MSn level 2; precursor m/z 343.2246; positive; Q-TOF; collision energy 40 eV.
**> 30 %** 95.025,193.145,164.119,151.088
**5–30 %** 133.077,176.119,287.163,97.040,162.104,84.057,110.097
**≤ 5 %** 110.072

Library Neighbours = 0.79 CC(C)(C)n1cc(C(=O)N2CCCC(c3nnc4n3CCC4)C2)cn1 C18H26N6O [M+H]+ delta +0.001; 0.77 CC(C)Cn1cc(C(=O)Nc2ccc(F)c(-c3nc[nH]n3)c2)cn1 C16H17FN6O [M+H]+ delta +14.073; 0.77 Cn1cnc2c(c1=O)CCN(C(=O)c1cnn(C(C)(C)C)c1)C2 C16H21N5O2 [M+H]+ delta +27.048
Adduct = [M+H]+
Formula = C18H26N6O
Smiles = c1(C)n[nH]c(C2CN(C(=O)c3ccnn3CC(C)C)CC2C2CC2)n1
